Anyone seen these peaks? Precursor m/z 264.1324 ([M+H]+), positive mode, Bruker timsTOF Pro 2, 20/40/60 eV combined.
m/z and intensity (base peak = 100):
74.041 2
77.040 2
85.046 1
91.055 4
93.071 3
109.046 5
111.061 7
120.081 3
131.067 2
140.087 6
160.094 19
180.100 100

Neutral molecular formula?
C11H16F3N3O
Canonical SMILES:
c1(CN2CCC(C(F)(F)F)C2(C)C)nc(C)no1
